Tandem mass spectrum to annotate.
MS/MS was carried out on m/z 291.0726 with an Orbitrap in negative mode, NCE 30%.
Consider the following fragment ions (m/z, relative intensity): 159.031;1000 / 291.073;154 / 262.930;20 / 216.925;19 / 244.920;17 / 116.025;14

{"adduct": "[M-H]-", "neutral_mass": "292.0808", "precursor_ion": "C12H11N4O5-", "fragments": "159.031 C7H3N4O-", "neutral_losses": "C5H8O4 (an anhydropentose) to 159.031", "formula": "C12H12N4O5", "rdbe": "9", "class": "Nucleosides, nucleotides, and analogues / Pyrrolopyrimidine nucleosides and nucleotides", "groups": "alcohol, nitrile, pyrimidine", "smiles": "N#Cc1cn(C2OC(CO)C(O)C2O)c2nc[nH]c(=O)c12", "name": "Jaspamycin"}
